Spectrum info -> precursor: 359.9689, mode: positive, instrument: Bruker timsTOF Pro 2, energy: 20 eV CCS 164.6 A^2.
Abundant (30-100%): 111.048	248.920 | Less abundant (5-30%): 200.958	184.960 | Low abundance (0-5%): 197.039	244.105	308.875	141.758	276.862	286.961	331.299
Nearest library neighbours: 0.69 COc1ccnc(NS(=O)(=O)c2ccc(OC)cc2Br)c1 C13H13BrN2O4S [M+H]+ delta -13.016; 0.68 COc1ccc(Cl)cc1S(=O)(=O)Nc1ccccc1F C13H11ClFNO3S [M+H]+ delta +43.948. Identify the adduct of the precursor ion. [M+H]+. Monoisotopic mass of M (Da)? 358.9627. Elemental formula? C13H11BrFNO3S. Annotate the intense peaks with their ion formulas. 248.920 C7H6BrO3S+, 184.960 C7H6BrO+. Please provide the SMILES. COc1cc(S(=O)(=O)Nc2ccc(F)cc2)ccc1Br.
